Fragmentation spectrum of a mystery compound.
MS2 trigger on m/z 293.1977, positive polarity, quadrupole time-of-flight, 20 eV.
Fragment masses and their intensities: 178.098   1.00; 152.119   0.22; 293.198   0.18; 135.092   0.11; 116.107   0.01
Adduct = [M+H]+
Neutral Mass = 292.1899
Formula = C15H24N4O2
Rdbe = 6
Smiles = COCC(NC(=O)NCc1cccc(N(C)C)n1)C1CC1
